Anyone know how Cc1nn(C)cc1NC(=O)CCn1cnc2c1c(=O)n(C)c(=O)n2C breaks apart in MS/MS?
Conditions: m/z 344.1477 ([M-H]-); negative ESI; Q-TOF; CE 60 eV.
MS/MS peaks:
#ProductMz  I(rel)  ion
79.0180  39
94.0413  106  C4H4N3-
107.0124  56
122.0356  488  C5H4N3O-
135.0070  152
135.0310  94  C5H3N4O-
164.0340  999
179.0578  557  C7H7N4O2-
CCS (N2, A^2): 187.7
